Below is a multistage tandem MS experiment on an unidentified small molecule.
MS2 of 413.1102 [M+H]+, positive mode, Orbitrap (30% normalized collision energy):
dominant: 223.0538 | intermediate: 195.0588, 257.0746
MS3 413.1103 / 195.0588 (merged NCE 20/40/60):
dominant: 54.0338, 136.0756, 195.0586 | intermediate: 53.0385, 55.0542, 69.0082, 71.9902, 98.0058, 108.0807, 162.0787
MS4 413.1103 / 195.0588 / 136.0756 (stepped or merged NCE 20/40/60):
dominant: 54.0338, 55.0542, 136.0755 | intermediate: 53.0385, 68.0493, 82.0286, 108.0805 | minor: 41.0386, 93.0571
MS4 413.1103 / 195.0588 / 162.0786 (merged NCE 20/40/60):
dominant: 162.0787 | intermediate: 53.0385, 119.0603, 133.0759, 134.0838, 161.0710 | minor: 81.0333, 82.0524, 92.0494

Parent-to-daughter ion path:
C20H21N4O2S2+, minus C11H10N2OS gives C9H11N2OS+, minus CHNS gives C8H10NO+
C20H21N4O2S2+, minus C11H10N2OS gives C9H11N2OS+, minus HS gives C9H10N2O+
Q: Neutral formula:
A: C20H20N4O2S2
Q: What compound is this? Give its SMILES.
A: Cc1nc(-c2ccccc2NC(=O)CC2CSc3nc(C)c(C)c(=O)n32)cs1
